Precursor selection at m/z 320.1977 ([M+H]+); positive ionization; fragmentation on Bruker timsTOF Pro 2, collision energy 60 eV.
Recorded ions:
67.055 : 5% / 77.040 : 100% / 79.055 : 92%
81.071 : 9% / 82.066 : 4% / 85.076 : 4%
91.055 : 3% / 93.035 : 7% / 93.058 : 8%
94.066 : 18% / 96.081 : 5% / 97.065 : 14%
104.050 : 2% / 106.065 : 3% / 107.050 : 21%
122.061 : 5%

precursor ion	C17H26N3O3+
fragments	107.050 C7H7O+, 97.065 C6H9O+, 94.066 C6H8N+, 93.058 C6H7N+, 93.035 C6H5O+, 81.071 C6H9+, 79.055 C6H7+, 77.040 C6H5+
formula	C17H25N3O3
smiles	OC1CC(c2nc(C3CC3)no2)CC1CNCC1=CCCOC1
